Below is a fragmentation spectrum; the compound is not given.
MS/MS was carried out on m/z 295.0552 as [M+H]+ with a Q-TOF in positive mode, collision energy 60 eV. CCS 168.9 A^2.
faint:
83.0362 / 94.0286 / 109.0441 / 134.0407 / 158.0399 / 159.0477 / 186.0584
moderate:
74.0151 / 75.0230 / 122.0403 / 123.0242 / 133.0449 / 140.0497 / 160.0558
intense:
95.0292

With [M+H]+ as the ion type, we get M = 295.0552 - 1.0073 = 294.0479.
Accurate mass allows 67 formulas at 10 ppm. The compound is C13H11FN2O3S (+1.6 ppm, 9 rings plus double bonds).
Fragment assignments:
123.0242 C7H4FO+, loss of C6H8N2O2S
122.0403 C7H5FN+, loss of C6H7NO3S
109.0441 C7H6F+, loss of C6H6N2O3S; fluorobenzyl
95.0292 C6H4F+, loss of C7H8N2O3S
75.0230 C6H3+, loss of C7H9FN2O3S
74.0151 C6H2+, loss of C7H10FN2O3S
Here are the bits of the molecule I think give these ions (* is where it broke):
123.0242 *C(=O)c1cccc(F)c1
95.0292 *c1cccc(F)c1
75.0230 *c1cccc(*)c1
74.0151 *c1cccc(*)c1
Result: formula C13H11FN2O3S, SMILES CS(=O)(=O)c1ccc(NC(=O)c2cccc(F)c2)cn1
